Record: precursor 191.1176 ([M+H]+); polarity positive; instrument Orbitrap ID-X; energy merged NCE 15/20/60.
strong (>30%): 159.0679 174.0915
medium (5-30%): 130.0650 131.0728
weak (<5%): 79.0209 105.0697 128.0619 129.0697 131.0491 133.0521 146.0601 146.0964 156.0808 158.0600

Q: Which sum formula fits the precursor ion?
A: C11H15N2O+
Q: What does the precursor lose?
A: H3N (ammonia) to 174.0915
Q: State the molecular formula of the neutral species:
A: C11H14N2O
Q: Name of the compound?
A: 2-Methyl-5-hydroxytryptamine
Q: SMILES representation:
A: Cc1[nH]c2ccc(O)cc2c1CCN
